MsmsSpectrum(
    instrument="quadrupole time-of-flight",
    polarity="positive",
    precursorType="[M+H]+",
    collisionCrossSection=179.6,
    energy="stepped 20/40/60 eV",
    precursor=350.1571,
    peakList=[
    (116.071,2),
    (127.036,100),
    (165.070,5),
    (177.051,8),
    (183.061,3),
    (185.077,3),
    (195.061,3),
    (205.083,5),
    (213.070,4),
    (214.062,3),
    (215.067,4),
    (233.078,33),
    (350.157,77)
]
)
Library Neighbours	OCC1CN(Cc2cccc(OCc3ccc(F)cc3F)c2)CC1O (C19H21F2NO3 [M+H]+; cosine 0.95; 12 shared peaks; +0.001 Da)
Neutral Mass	349.1489
Candidate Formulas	C19H21F2NO3 (+2.5 ppm), C11H26ClF2N5OS (-4.7 ppm), C22H20FNO2 (+5.8 ppm), C17H20F5NO (+9.5 ppm); 55 CHNOPSFCl formulas within 10 ppm
Formula	C19H21F2NO3
Precursor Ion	C19H22F2NO3+
Fragments	233.078 C14H11F2O+; 215.067 C14H9F2+; 205.083 C13H11F2+; 195.061 C14H8F+; 127.036 C7H5F2+
Rdbe	9
Name	(3S,5S)-1-({3-[(2,4-difluorophenyl)methoxy]phenyl}methyl)-5-(hydroxymethyl)pyrrolidin-3-ol
Smiles	OCC1CC(O)CN1Cc1cccc(OCc2ccc(F)cc2F)c1
